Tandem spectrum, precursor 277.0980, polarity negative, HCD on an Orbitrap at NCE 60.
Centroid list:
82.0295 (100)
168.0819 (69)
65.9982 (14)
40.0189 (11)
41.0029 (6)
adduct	[M-H]-
neutral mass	278.1055
precursor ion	C17H13N2O2-
fragments	168.0819 C12H10N-, 82.0295 C4H4NO-, 65.9982 C3NO-, 40.0189 C2H2N-
formula	C17H14N2O2
class	Benzenoids > Benzene and substituted derivatives > Biphenyls and derivatives
smiles	CC(O)=C(C#N)C(=O)Nc1ccc(-c2ccccc2)cc1
name	hDHODH-IN-1
